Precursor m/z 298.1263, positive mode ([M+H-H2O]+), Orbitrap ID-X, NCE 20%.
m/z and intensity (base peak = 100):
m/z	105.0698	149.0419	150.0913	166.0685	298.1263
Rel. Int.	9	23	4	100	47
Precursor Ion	C18H20NOS+
Fragments	166.0685 C9H12NS+, 149.0419 C9H9S+, 105.0698 C8H9+
Formula	C18H21NO2S
Groups	amide, alcohol, benzene ring, thiophene
Name	N-[(4-hydroxy-4,5,6,7-tetrahydro-1-benzothiophen-4-yl)methyl]-2-(3-methylphenyl)acetamide
Smiles	Cc1cccc(CC(=O)NCC2(O)CCCc3sccc32)c1
